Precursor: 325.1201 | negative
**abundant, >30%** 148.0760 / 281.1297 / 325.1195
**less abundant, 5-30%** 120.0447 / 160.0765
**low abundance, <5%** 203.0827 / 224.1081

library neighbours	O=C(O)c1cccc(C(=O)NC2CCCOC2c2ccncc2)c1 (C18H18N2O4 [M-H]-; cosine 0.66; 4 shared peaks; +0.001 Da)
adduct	[M-H]-
formula	C18H18N2O4
fragments	281.1297 C17H17N2O2-, 203.0827 C11H11N2O2-, 160.0765 C10H10NO-, 148.0760 C9H10NO-, 120.0447 C7H6NO-
neutral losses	CO2 (carbon dioxide) to 281.1297
smiles	CNC(=O)c1cccc(CCNC(=O)c2ccc(C(=O)O)cc2)c1
instrument	Bruker timsTOF Pro 2
collision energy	20 eV
ccs	174.3
